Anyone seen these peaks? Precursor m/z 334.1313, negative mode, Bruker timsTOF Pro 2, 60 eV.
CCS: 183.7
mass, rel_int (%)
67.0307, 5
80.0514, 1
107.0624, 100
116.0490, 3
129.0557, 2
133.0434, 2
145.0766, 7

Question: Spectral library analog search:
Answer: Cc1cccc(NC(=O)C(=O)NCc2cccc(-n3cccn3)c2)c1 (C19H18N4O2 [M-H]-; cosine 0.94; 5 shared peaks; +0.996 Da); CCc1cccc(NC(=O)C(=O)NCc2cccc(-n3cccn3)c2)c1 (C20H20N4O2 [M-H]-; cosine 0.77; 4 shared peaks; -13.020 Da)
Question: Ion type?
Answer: [M-H]-
Question: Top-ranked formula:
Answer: C18H17N5O2
Question: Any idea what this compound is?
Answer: N-(4-methylpyridin-3-yl)-N'-{[3-(1H-pyrazol-1-yl)phenyl]methyl}ethanediamide
Question: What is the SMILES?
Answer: Cc1ccncc1NC(=O)C(=O)NCc1cccc(-n2cccn2)c1
